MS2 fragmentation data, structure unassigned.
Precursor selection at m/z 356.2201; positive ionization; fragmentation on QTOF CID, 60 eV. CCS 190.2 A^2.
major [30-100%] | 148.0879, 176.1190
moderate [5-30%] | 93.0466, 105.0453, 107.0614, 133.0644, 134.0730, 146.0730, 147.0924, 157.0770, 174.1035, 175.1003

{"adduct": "[M+H]+", "precursor_ion": "C18H26N7O+", "formula": "C18H25N7O", "rdbe": "10", "groups": "amide, aniline nitrogen, pyrrolidine, pyrimidine", "smiles": "CCc1nccc(NC2CCN(c3nc(C(=O)NC)nc(C)c3C)C2)n1"}
